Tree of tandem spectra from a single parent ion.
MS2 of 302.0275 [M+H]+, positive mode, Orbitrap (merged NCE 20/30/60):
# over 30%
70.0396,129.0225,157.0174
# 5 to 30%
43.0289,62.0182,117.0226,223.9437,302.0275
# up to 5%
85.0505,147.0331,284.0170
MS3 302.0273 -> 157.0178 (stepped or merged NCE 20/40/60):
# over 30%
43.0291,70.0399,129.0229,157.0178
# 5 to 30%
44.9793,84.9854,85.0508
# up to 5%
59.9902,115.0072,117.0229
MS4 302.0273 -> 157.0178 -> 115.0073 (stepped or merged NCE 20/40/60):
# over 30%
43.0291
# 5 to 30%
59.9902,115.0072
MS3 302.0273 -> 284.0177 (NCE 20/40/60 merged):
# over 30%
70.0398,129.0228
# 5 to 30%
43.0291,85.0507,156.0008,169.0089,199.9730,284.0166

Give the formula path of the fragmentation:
C10H10ClFN5OS+ -(C6H5ClFN)-> C4H5N4OS+ -(C2H2O)-> C2H3N4S+
C10H10ClFN5OS+ -(H2O)-> C10H8ClFN5S+
Best-fit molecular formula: C10H9ClFN5OS. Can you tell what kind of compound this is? Anilides. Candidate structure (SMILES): O=C(CSc1n[nH]c(N)n1)Nc1ccc(F)c(Cl)c1.
